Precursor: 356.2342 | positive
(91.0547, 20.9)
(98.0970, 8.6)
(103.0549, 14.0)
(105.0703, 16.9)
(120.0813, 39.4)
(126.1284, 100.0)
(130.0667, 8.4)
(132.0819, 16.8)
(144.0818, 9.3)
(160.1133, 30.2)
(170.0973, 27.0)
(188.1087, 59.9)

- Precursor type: [M+H]+
- Anyone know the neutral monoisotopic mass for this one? 355.2260
- Possible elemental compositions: C21H29N3O2 (+2.7 ppm), C13H33N5O4S (+4.5 ppm), C18H30F5N (-8.2 ppm), C26H29N (-8.7 ppm); 30 CHNOPSFCl formulas within 10 ppm
- Deduce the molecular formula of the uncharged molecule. C21H29N3O2
- Determine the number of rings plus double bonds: 9
- Structure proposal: O=C1CCCN1CC(NC(=O)N1CCC2(CCC2)CC1)c1ccccc1
- MS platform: Bruker timsTOF Pro 2
- CE: 60 eV
- CCS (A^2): 191.8
